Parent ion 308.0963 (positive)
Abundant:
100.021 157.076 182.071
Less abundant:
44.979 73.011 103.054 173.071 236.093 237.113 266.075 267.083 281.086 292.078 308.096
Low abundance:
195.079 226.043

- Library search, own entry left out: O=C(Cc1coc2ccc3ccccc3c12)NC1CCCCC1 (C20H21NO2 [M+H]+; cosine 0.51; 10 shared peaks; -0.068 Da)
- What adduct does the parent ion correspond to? [M+H]+
- Formulas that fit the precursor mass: C16H13N5S (-0.5 ppm), C11H16F2N3O3P (-2.3 ppm), C7H19ClFN5O3S (+3.0 ppm); 23 CHNOPSFCl formulas within 5 ppm
- Neutral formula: C16H13N5S
- Which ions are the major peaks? 292.078 C16H12N4S+, 195.079 C12H9N3+, 100.021 C4H6NS+
- Deduced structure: c12nccc(-c3ccccc3)n1nc(N)c2-c1nc(C)cs1
- Instrument: Orbitrap ID-X
- Energy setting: NCE 60%
